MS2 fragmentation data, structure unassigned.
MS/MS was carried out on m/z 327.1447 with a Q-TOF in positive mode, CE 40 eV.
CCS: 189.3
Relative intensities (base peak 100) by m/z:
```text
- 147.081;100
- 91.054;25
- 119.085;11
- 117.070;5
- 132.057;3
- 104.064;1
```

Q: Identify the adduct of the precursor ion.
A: [M+H]+
Q: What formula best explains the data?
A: C17H18N4O3
Q: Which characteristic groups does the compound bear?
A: amide; nitrile; benzene ring; pyrimidine
Q: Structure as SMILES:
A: CC(C)c1ccc(C(=O)NCCn2cc(C#N)c(=O)[nH]c2=O)cc1
